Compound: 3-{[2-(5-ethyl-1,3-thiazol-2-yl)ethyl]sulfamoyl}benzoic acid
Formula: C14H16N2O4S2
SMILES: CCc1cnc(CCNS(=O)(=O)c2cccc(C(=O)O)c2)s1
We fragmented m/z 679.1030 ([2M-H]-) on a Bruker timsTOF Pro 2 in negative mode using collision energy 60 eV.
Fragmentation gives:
|ProductMz|relative abundance|label|
|-----|-----|-----|
|124.0233|6|C6H6NS-|
|126.0378|100|C6H8NS-|
|156.0122|38|C6H6NO2S-|
|168.0131|7|C7H6NO2S-|
|200.0016|32|C7H6NO4S-|
